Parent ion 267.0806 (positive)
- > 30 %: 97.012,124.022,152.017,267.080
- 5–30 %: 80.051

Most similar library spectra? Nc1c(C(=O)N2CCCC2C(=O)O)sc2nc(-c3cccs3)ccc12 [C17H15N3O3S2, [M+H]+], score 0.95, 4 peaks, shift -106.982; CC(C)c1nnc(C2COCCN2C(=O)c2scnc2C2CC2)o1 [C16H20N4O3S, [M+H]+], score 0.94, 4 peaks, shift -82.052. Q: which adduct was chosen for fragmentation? [M+H]+. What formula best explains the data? C12H14N2O3S. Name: 2-[N-cyclopropyl-1-(4-cyclopropyl-1,3-thiazol-5-yl)formamido]acetic acid. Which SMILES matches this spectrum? s1cnc(C2CC2)c1C(=O)N(CC(=O)O)C1CC1. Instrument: Bruker timsTOF Pro 2. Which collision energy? 20/40/60 eV combined. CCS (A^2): 157.3.
